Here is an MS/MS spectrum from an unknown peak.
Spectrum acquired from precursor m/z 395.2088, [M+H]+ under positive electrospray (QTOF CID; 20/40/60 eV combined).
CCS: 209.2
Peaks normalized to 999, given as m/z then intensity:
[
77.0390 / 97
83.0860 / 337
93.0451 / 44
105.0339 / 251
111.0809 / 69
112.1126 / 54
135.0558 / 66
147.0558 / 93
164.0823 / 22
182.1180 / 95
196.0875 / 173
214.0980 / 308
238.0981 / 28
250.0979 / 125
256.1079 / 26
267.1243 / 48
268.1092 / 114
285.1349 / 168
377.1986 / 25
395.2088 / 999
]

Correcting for [M+H]+, the parent compound comes out at 395.2088 - 1.0073 = 394.2015 Da.
Candidate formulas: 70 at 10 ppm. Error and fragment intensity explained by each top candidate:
C15H26N10OS +0.9 ppm, 86%
C22H26N4O3 +2.6 ppm, 89%
C12H24F2N10O3 +3.6 ppm, 86%
Formula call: C22H26N4O3 | +2.6 ppm | RDBE 12
Formulas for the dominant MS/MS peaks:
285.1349 C15H17N4O2+, loss of C7H10O
268.1092 C15H14N3O2+, loss of C7H13NO
250.0979 C15H12N3O+, loss of C7H15NO2
214.0980 C12H12N3O+, loss of C10H15NO2
196.0875 C12H10N3+, loss of C10H17NO3
182.1180 C10H16NO2+, loss of C12H11N3O
105.0339 C7H5O+, loss of C15H22N4O2; benzoyl
83.0860 C6H11+, loss of C16H16N4O3
77.0390 C6H5+, loss of C16H22N4O3; phenyl
Annotation: O=C(CCNC(=O)C1CCCCC1)Nc1ccc(NC(=O)c2ccccc2)nc1, C22H26N4O3
